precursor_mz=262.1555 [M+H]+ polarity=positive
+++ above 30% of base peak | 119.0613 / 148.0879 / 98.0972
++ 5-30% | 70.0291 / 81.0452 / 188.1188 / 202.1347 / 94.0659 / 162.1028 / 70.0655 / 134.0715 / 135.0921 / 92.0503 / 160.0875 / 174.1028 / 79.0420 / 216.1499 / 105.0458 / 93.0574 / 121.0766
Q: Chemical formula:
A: C14H19N3O2
Q: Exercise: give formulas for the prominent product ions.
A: 202.1347 C12H16N3+, 188.1188 C11H14N3+, 148.0879 C8H10N3+, 119.0613 C7H7N2+, 98.0972 C6H12N+, 94.0659 C6H8N+, 81.0452 C4H5N2+, 70.0291 C3H4NO+
Q: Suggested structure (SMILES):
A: C1CCN(c2ccnc(C3CC3)n2)CC1(C)C(=O)O
Q: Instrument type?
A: Bruker timsTOF Pro 2
Q: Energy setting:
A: 60 eV
Q: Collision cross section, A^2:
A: 158.7
